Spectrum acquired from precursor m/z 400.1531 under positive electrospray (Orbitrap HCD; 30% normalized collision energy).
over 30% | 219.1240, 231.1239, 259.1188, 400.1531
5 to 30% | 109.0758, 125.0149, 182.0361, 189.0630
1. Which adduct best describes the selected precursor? [M+H]+
2. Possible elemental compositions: C20H22ClN5O2 (-0.9 ppm), C18H26NO7P (+2.8 ppm), C16H23FN5O4P (-3.4 ppm), C15H24F3N3O4S (+4.7 ppm); 58 CHNOPSFCl formulas within 5 ppm
3. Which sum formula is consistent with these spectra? C20H22ClN5O2
4. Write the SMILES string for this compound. Cc1cc(C)n(-c2nc(C)c(C)c(=O)n2CC(=O)NCc2ccccc2Cl)n1
